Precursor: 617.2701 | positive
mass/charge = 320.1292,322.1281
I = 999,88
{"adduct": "[2M+Na]+", "formula": "C15H23NO3S", "instrument": "Bruker timsTOF Pro 2", "collision_energy": "stepped 20/40/60 eV", "ccs": "262.1"}
